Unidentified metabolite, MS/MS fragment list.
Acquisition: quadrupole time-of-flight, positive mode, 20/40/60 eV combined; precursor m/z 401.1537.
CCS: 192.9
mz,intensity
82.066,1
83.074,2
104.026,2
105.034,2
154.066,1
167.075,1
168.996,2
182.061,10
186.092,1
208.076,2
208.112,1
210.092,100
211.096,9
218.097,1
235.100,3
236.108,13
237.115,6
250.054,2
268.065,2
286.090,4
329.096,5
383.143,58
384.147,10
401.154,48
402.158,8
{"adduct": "[M+H]+", "neutral_mass": "400.1457", "fragments": "383.143 C21H23N2O3S+, 236.108 C16H14NO+, 210.092 C14H12NO+", "formula": "C21H24N2O4S", "smiles": "O=C(c1cccc(S(=O)(=O)N2CCCC(O)C2)c1)N1CCCc2ccccc21"}
